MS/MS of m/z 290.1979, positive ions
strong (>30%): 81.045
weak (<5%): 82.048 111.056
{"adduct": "[M+H]+", "candidate_formulas": "C15H23N5O (+1.3 ppm), C12H24FN5O2 (-2.7 ppm), C15H31NS2 (+2.9 ppm), C13H28N3O2P (-4.5 ppm), C14H27NO5 (+5.9 ppm); 7 CHNOPSFCl formulas within 10 ppm", "formula": "C15H23N5O", "fragments": "81.045 C4H5N2+", "smiles": "CN(Cc1cc[nH]n1)CC1CCCOC1c1cnn(C)c1", "instrument": "Bruker timsTOF Pro 2", "collision_energy": "60 eV", "ccs": "164.3"}
